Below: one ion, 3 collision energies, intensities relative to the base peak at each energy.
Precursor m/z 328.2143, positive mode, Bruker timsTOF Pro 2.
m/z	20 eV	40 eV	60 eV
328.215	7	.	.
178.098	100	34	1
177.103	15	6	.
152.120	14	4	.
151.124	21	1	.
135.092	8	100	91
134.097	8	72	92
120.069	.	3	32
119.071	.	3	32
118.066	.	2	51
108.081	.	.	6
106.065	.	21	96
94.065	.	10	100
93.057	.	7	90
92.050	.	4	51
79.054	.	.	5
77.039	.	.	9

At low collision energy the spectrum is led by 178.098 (C9H12N3O+); at high energy, 94.065 (C6H8N+) takes over.
Question: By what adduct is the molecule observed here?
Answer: [M+H]+
Question: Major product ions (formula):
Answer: 178.098 C9H12N3O+, 177.103 C10H13N2O+, 152.120 C8H14N3+, 151.124 C9H15N2+, 135.092 C8H11N2+, 134.097 C9H12N+, 120.069 C7H8N2+, 118.066 C8H8N+
Question: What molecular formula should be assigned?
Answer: C18H25N5O
Question: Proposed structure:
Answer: CCCC(NC(=O)NCc1cccc(N(C)C)n1)c1ccccn1
